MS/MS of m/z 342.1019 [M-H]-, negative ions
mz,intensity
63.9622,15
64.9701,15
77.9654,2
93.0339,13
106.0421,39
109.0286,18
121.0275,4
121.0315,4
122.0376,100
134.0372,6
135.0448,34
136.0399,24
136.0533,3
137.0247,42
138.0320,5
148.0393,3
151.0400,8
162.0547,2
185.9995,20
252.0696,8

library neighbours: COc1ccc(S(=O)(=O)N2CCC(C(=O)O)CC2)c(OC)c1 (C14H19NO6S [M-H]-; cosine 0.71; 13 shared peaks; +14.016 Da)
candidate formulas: C15H21NO6S (+0.6 ppm), C10H22ClN5O4S (+3.1 ppm), C10H15FN9O2P (+6.2 ppm), C10H19F2N5O4S (-9.9 ppm); 66 CHNOPSFCl formulas within 10 ppm
formula: C15H21NO6S
rdbe: 6
smiles: COc1cc(S(=O)(=O)N2CCC(C(=O)O)CC2)c(OC)cc1C
name: 1-(2,5-dimethoxy-4-methylbenzenesulfonyl)piperidine-4-carboxylic acid
instrument: Bruker timsTOF Pro 2
collision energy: 60 eV
ccs: 179.0
